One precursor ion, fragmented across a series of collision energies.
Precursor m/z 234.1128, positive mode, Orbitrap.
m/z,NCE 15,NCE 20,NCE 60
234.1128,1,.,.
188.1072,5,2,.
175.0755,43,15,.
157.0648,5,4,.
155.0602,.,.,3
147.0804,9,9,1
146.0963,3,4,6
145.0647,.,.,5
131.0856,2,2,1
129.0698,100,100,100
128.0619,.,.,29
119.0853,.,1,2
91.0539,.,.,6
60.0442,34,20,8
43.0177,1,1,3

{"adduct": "[M+H]+", "fragments": "175.0755 C11H11O2+; 129.0698 C10H9+; 128.0619 C10H8+; 60.0442 C2H6NO+", "formula": "C13H15NO3", "smiles": "CC(=O)NC1(C(=O)O)CCCc2ccccc21"}
